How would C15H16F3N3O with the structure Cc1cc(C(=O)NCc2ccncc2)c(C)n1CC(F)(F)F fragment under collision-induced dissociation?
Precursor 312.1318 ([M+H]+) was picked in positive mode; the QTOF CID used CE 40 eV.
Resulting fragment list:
- 107.061  73
- 178.084  57
- 204.063  1000
CCS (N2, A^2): 176.5
